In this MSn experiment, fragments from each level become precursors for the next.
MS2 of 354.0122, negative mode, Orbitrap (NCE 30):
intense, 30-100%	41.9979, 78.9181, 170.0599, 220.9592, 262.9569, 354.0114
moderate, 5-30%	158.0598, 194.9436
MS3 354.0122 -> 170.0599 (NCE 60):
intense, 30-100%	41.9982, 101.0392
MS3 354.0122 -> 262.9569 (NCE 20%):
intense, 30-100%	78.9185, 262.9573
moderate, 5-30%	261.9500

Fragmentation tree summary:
C18H13BrNO2- -(C7H5BrO)-> C11H8NO-
C18H13BrNO2- -(C7H7)-> C11H6BrNO2-
Adduct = [M-H]-
Formula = C18H14BrNO2
Smiles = O=C(NCc1ccccc1)C1=Cc2cc(Br)ccc2OC=C1
